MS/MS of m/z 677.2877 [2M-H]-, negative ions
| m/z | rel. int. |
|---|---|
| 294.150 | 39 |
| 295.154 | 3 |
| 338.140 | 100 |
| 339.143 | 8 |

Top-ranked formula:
C20H21NO4
Main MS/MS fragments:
338.140 C20H20NO4-, 294.150 C19H20NO2-
Substructures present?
carboxylic acid; amide; methoxy; benzene ring
Any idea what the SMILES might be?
C(C(=O)O)c1cccc(C(=O)N2CCCCc3ccc(OC)cc32)c1
Instrument:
Bruker timsTOF Pro 2
Collision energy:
20 eV
Collision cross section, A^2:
245.0
